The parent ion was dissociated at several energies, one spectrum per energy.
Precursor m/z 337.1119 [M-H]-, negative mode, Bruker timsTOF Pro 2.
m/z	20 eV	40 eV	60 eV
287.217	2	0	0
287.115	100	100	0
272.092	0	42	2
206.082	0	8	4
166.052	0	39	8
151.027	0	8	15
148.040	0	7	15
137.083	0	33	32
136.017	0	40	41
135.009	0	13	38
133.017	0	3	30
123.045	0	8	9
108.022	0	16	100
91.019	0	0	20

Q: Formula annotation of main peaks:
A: 287.115 C14H15N4O3-; 272.092 C13H12N4O3-; 166.052 C8H8NO3-; 148.040 C8H6NO2-; 137.083 C6H9N4-; 91.019 C6H3O-
Q: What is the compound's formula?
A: C15H16F2N4O3
Q: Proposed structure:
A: FC(F)Oc1cc(OC)ccc1C(=O)NC1CCc2ncnn2C1
